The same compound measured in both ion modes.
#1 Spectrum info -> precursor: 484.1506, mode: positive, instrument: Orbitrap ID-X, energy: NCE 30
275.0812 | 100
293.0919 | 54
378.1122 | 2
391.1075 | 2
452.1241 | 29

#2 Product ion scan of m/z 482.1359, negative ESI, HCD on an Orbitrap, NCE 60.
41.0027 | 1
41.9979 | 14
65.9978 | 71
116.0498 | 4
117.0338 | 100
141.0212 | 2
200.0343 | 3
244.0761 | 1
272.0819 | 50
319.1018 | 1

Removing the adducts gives 483.1433 from 484.1506 as [M+H]+, 483.1432 from 482.1359 as [M-H]-.
1. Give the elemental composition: C27H21N3O6
2. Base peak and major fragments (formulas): from the [M-H]- precursor, 272.0819 C17H10N3O-; 41.9979 CNO-
3. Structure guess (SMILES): c1cccc(-c2c(-c3ccccc3)n[nH]c(=O)c2C(=O)Nc2cc(C(=O)OC)ccc2C(=O)OC)c1
